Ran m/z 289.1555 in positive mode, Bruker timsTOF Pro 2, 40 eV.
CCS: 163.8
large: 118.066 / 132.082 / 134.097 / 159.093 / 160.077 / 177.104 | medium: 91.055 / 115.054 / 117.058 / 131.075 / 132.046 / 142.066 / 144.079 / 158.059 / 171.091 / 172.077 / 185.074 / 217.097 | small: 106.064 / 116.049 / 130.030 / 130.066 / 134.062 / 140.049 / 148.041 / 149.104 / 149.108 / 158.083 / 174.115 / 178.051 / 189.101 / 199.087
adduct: [M+H]+
precursor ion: C16H21N2O3+
formula: C16H20N2O3
rdbe: 8
groups: amide; lactam; benzene ring
smiles: CC1CN(C(=O)COCC2CC2)c2ccccc2C(=O)N1
